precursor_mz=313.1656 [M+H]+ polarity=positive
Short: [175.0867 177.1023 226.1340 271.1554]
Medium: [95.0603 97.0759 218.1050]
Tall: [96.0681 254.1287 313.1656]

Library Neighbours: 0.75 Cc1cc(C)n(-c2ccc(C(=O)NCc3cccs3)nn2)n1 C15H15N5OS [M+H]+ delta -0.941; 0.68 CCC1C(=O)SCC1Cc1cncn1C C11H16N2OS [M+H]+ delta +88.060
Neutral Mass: 312.1586
Formula: C17H20N4O2
Fragments: 254.1287 C15H16N3O+, 218.1050 C12H14N2O2+, 97.0759 C5H9N2+, 96.0681 C5H8N2+, 95.0603 C5H7N2+
Smiles: CC(=O)Nc1c(OCc2cncn2C)n(C)c2c(C)cccc12
Instrument: Orbitrap ID-X
Collision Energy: 20% (normalized)
